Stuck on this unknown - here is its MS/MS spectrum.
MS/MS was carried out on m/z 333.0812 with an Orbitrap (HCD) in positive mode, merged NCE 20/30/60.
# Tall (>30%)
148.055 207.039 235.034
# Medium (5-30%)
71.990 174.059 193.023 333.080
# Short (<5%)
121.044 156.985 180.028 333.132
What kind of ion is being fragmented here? [M+H]+
Propose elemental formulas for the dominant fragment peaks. 235.034 C11H8FN2OS+; 207.039 C10H8FN2S+; 193.023 C9H6FN2S+; 71.990 C2H2NS+
What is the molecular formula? C15H13FN4O2S
RDBE: 11
Substructures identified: amide; thioether; benzene ring; imidazole; aryl fluoride
Annotated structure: Cc1cc(NC(=O)CSc2nccn2-c2ccc(F)cc2)no1
